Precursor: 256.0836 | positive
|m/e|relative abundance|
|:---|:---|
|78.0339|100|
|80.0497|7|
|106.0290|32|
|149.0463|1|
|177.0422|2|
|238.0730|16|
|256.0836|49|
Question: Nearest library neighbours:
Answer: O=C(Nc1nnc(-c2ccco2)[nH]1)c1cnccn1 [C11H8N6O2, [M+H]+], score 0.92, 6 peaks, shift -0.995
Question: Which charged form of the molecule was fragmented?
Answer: [M+H]+
Question: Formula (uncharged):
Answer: C12H9N5O2
Question: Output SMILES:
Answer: O=C(Nc1nnc(-c2ccco2)[nH]1)c1ccccn1
Question: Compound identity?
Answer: N-[5-(furan-2-yl)-4H-1,2,4-triazol-3-yl]pyridine-2-carboxamide
Question: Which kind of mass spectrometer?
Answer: Bruker timsTOF Pro 2
Question: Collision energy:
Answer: 20/40/60 eV combined
Question: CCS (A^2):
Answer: 153.1
